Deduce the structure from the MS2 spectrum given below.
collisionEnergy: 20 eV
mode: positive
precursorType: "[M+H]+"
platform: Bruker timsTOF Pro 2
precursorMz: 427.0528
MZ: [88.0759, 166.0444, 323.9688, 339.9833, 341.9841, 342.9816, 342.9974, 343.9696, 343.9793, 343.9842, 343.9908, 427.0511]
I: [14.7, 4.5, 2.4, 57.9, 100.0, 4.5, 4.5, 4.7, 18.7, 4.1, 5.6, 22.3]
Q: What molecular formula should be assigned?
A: C17H20BrClN4O2
Q: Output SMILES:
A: O=C(Cn1cc(Br)cn1)NCC(c1ccc(Cl)cc1)N1CCOCC1
